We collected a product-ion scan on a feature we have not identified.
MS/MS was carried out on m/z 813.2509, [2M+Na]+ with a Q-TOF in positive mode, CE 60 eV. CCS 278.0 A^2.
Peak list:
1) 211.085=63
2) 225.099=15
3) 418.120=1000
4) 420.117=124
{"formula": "C21H21N3O3S", "groups": "lactam; sulfonamide; benzene ring; pyridine", "smiles": "c1cc(S(=O)(=O)N(CC)C2CCN(c3ccccc3)C2=O)c2ccncc2c1"}
